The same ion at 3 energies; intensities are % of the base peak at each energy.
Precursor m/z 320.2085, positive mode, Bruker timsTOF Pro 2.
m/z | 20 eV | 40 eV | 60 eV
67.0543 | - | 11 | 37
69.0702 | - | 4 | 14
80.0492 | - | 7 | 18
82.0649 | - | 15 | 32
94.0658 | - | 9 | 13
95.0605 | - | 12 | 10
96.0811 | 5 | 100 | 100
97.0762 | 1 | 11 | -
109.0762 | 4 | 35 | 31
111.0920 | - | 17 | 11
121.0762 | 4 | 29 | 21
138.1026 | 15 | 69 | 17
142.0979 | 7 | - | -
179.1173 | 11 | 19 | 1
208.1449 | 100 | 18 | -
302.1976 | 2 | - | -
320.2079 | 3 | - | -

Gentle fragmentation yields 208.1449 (C11H18N3O+) as the main ion, while stronger fragmentation makes 96.0811 (C6H10N+) the main ion.
1. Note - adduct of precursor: [M+H]+
2. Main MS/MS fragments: 208.1449 C11H18N3O+, 179.1173 C10H15N2O+, 138.1026 C7H12N3+, 121.0762 C7H9N2+, 111.0920 C6H11N2+, 109.0762 C6H9N2+, 97.0762 C5H9N2+, 96.0811 C6H10N+
3. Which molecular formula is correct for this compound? C16H25N5O2
4. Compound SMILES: C(C)(C)c1nc(CNC2(c3noc(C(C)C)n3)CCCC2)no1
